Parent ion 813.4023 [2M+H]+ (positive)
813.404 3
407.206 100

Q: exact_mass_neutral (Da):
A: 406.1980
Q: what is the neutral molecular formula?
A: C21H25F3N4O
Q: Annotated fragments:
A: 407.206 C21H26F3N4O+
Q: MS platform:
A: Bruker timsTOF Pro 2
Q: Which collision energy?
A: 20 eV
Q: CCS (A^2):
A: 267.6
